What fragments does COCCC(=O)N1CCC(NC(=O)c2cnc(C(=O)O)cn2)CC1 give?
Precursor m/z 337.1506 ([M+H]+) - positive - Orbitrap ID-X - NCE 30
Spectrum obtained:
s > 30 % | 261.135; 207.124; 84.080
m 5–30 % | 251.114; 190.098; 164.107; 147.080; 138.091; 124.050; 58.065
w ≤ 5 % | 182.109; 163.048; 56.049; 45.033
